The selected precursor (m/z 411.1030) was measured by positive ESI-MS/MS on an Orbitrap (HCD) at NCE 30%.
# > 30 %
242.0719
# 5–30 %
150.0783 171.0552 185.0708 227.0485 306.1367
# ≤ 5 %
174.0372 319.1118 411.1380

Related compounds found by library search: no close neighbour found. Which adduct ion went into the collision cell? [M+H]+. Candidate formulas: C11H27N2O8PS2 (+2.6 ppm), C14H24ClN4O4PS (+3.1 ppm), C18H22N2O5S2 (-3.1 ppm), C14H25ClF2O7S (-5.0 ppm); 117 CHNOPSFCl formulas within 5 ppm. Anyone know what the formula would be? C18H22N2O5S2. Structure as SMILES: COc1ccc(N2CCCS2(=O)=O)cc1NS(=O)(=O)c1ccc(C)cc1C.
